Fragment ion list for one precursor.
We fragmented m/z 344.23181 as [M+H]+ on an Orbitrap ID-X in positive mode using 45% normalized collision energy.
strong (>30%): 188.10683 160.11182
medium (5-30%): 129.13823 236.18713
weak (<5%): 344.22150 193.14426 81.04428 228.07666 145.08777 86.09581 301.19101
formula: C20H29N3O2
name: 3,3,5-TRIMETHYL-1-[2-OXO-2-(4-PROPYLPIPERAZIN-1-YL)ETHYL]-2,3-DIHYDRO-1H-INDOL-2-ONE
smiles: c1cc(C)cc2c1N(CC(=O)N1CCN(CCC)CC1)C(=O)C2(C)C
